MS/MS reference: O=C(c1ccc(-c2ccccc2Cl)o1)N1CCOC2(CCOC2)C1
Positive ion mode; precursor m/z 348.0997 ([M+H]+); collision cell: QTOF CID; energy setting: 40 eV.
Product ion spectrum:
mz: 83.050; 149.016; 205.006; 249.032
INTENSITY: 13; 45; 100; 5
Ion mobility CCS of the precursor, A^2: 178.8
